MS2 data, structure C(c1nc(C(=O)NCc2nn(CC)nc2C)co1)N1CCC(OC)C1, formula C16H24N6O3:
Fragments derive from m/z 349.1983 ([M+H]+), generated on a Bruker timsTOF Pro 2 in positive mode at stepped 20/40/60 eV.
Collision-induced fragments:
82.066(137) "C5H8N+"
84.082(30) "C5H10N+"
86.061(51) "C4H8NO+"
96.057(41) "C4H6N3+"
114.092(999) "C6H12NO+"
124.088(301) "C6H10N3+"
224.104(63) "C10H14N3O3+"
317.173(28) "C15H21N6O2+"
349.200(290) "C16H25N6O3+"
Collision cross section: 193.0
